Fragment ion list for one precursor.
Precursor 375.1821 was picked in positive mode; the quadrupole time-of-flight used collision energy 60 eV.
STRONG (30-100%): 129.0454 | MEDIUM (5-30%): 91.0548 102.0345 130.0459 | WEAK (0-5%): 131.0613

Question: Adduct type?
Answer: [M+H]+
Question: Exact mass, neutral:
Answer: 374.1743
Question: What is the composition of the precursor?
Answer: C22H23N4O2+
Question: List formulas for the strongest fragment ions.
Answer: 131.0613 C8H7N2+; 129.0454 C8H5N2+; 102.0345 C7H4N+; 91.0548 C7H7+
Question: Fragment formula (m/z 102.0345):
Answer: C7H4N+
Question: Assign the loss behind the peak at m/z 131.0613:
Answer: C14H16N2O2
Question: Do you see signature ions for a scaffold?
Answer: 91.0548 = benzyl/tropylium
Question: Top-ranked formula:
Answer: C22H22N4O2
Question: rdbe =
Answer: 14
Question: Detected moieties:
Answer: amide, benzene ring, piperidine
Question: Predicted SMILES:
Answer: O=C(NCc1ccccc1)C1CCN(C(=O)c2cnc3ccccc3n2)CC1
Question: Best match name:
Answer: N-benzyl-1-(quinoxaline-2-carbonyl)piperidine-4-carboxamide
